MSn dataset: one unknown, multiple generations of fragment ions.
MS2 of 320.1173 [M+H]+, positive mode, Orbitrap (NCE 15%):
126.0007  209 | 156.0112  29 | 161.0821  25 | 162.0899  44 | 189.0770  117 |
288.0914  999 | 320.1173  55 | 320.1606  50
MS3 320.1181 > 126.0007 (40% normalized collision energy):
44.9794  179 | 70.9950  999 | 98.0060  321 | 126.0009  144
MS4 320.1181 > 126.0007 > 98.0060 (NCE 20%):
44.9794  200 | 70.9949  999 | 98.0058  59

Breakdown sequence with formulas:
C14H18N5O2S+ -(C9H14N4O)-> C5H4NOS+ -(CO)-> C4H4NS+
Formula	C14H17N5O2S
Smiles	C1CN(c2cnccn2)CCN1C(=O)c1scnc1COC
Name	2-{4-[4-(methoxymethyl)-1,3-thiazole-5-carbonyl]piperazin-1-yl}pyrazine
